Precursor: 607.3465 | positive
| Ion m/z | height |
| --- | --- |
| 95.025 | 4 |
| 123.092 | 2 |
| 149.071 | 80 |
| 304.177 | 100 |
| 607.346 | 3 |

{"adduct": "[2M+H]+", "formula": "C15H21N5O2", "fragments": "304.177 C15H22N5O2+, 149.071 C8H9N2O+, 95.025 C4H3N2O+", "smiles": "CN1C(=O)NC2CN(C(=O)c3cnn(C4CCC4)c3)CCC21", "instrument": "Bruker timsTOF Pro 2", "collision_energy": "stepped 20/40/60 eV", "ccs": "246.7"}
